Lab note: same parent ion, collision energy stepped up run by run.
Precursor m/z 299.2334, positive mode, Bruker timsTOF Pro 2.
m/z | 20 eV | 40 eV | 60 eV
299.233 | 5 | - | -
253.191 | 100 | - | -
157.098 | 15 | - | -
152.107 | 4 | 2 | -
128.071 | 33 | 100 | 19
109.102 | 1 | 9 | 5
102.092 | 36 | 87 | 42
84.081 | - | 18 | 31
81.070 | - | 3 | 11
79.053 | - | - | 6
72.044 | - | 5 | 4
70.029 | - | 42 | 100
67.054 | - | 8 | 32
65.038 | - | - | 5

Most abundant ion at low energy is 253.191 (C14H25N2O2+); at high energy it is 70.029 (C3H4NO+).
1. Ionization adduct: [M+H]+
2. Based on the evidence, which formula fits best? C16H30N2O3
3. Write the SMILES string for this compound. CCOC(CCNC(=O)N1CCOC(C)C1)C1CCCC1
